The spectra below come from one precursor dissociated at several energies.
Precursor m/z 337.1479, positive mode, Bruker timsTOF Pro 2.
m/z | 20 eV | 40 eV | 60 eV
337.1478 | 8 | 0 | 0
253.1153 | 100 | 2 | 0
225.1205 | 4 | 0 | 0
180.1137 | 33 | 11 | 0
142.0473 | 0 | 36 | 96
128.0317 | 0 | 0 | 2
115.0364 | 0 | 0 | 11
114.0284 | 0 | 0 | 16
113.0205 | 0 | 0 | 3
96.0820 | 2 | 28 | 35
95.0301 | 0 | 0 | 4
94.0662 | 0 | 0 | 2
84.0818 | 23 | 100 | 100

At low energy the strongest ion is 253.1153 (C13H15F2N2O+), but at high energy 84.0818 (C5H10N+) outgrows it.
What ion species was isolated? [M+H]+
Peak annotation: 253.1153 C13H15F2N2O+, 180.1137 C9H14N3O+, 142.0473 C7H6F2N+, 115.0364 C6H5F2+, 96.0820 C6H10N+, 84.0818 C5H10N+
Formula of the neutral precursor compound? C16H18F2N4O2
Structural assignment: Cc1noc(CN2CCCCC2C(=O)Nc2cc(F)cc(F)c2)n1
